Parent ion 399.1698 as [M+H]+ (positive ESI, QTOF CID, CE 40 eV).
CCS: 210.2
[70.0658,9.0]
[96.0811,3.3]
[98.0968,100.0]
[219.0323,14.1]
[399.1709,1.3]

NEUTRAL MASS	398.1622
CANDIDATE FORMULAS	C20H23ClN6O (+0.8 ppm), C20H25F3N2OS (-3.6 ppm), C23H27O4P (-5.5 ppm); 121 CHNOPSFCl formulas within 10 ppm
FORMULA	C20H23ClN6O
PRECURSOR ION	C20H24ClN6O+
FRAGMENTS	219.0323 C11H8ClN2O+; 98.0968 C6H12N+; 96.0811 C6H10N+; 70.0658 C4H8N+
RDBE	12
GROUPS	amide, tertiary amine, benzene ring, piperidine, pyrazole, aryl chloride
SMILES	Cc1cn(-c2ccccc2Cl)nc1C(=O)Nc1cnn(C2CCN(C)CC2)c1
